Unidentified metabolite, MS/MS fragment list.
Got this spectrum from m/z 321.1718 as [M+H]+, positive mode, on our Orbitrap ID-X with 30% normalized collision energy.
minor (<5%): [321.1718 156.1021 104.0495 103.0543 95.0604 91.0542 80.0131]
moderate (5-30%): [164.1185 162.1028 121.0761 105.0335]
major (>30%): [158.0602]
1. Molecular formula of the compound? C19H20N4O
2. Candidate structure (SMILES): c1ccc(-c2oncc2CN2CCN(c3ccccn3)CC2)cc1
3. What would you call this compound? 1-[(5-PHENYL-1,2-OXAZOL-4-YL)METHYL]-4-(PYRIDIN-2-YL)PIPERAZINE
